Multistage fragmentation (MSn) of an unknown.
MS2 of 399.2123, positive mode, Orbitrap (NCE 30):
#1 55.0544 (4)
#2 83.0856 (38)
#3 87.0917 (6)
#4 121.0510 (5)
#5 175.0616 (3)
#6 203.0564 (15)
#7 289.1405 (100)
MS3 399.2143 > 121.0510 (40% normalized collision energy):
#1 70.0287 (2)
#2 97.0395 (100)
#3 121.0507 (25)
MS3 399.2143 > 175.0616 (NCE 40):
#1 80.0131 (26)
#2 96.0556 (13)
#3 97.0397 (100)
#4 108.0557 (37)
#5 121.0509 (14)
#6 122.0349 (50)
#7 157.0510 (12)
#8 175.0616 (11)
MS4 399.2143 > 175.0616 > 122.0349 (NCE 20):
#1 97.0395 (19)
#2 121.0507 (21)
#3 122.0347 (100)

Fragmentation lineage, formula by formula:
C20H27N6O3+ -(C15H22N2O3)-> C5H5N4+
C20H27N6O3+ -(C12H20N2O2)-> C8H7N4O+ -(C3H3N)-> C5H4N3O+
1. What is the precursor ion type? [M+H]+
2. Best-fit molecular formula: C20H26N6O3
3. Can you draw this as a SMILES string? O=C(CCc1nc(-c2ncccn2)no1)N1CCN(C(=O)C2CCCCC2)CC1
